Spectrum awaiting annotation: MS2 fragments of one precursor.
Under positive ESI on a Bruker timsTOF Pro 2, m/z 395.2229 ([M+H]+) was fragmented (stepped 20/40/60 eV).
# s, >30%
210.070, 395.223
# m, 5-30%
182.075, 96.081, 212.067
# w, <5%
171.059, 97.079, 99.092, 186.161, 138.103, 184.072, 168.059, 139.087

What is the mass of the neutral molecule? 394.2151
Which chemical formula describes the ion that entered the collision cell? C18H31N6O2S+
Dominant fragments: 210.070 C9H12N3OS+; 182.075 C8H12N3S+; 96.081 C6H10N+
Annotation, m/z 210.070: C9H12N3OS+
If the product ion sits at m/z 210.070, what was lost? C9H19N3O
Anyone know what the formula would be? C18H30N6O2S
Unsaturation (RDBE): 7
What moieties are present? amide; tertiary amine; thioether; piperazine
Tentative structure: CC(C)NC(=O)CN1CCN(C(=O)CSc2nnc3n2CCCCC3)CC1
